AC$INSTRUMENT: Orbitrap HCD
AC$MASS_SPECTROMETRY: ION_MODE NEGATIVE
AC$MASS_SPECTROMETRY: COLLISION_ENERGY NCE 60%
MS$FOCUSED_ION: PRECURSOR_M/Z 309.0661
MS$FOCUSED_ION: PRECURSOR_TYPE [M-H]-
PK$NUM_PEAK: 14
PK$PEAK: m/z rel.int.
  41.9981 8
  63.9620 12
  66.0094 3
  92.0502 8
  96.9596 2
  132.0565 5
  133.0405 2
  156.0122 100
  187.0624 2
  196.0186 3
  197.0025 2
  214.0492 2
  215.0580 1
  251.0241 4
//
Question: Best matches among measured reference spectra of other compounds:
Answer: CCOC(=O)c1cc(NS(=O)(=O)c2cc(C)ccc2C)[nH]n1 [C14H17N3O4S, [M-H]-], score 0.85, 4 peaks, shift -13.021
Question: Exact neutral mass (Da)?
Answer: 310.0736
Question: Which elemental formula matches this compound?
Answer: C12H14N4O4S
Question: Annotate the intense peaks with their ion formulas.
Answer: 156.0122 C6H6NO2S-; 92.0502 C6H6N-; 63.9620 O2S-
Question: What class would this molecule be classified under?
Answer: Benzenoids > Benzene and substituted derivatives > Benzenesulfonamides
Question: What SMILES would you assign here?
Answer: COc1ncnc(NS(=O)(=O)c2ccc(N)cc2)c1OC
Question: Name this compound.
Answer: Sulfadoxine
